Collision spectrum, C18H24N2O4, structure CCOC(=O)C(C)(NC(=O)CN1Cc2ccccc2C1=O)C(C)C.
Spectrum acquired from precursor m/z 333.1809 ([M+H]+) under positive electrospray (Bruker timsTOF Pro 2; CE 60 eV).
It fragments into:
146.0606 : 100
130.0654 : 10
128.0490 : 4
119.0496 : 21
118.0650 : 6
118.0418 : 3
117.0575 : 5
103.0545 : 9
91.0545 : 45
90.0468 : 2
89.0386 : 2
Collision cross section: 182.4
